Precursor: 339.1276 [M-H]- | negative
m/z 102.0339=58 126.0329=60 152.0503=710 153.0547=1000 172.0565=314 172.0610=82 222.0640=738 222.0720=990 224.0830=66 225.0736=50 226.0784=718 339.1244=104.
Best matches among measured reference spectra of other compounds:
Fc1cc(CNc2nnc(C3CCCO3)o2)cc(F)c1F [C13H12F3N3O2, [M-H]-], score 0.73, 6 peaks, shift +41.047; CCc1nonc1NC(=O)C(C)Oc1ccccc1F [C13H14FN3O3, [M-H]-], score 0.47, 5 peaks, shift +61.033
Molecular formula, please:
C18H17FN4O2
Which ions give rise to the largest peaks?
226.0784 C13H9FN3-, 153.0547 C6H7N3O2-, 152.0503 C11H6N-
Inferred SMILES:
c1(CNc2nnc(C3CCCO3)o2)ccc(-c2ccncc2)cc1F
Instrument:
Bruker timsTOF Pro 2
CE:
stepped 20/40/60 eV
Collision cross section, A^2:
191.4
